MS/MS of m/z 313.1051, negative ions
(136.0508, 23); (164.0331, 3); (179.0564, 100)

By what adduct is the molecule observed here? [M-H]-. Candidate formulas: C12H16F2N6S (-0.5 ppm), C11H18ClF3N4O (+0.8 ppm), C14H14N6O3 (-1.2 ppm), C19H16F2O2 (+1.7 ppm), C9H23ClN6S2 (+3.1 ppm); 26 CHNOPSFCl formulas within 5 ppm. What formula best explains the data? C14H14N6O3. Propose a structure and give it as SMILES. C(=O)(Cn1cnc2c1c(=O)n(C)c(=O)n2C)Nc1ccncc1. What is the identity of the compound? 2-(1,3-dimethyl-2,6-dioxo-1,2,3,6-tetrahydro-7H-purin-7-yl)-N-(4-pyridinyl)acetamide. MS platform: Orbitrap ID-X. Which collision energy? NCE 45.
